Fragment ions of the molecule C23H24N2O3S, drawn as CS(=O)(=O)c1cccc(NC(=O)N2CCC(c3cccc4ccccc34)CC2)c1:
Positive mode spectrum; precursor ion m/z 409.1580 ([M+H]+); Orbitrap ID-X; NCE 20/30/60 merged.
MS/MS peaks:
84.0806=100,212.1434=99,409.1575=41,56.0493=39,141.0695=38,167.0853=23,238.1226=21,281.0954=21,55.0540=20,153.0696=13,165.0697=12,210.0915=10
